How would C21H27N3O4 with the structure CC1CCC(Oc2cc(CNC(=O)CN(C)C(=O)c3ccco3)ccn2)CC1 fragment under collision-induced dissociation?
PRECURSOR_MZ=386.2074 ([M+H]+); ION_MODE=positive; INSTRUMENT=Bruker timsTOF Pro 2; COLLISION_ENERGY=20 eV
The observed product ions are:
strong (>30%): 166.050 [C8H8NO3+] 290.114 [C14H16N3O4+]
medium (5-30%): 138.056 [C7H8NO2+]
weak (<5%): 342.182 [C19H24N3O3+]
CCS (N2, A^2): 191.0
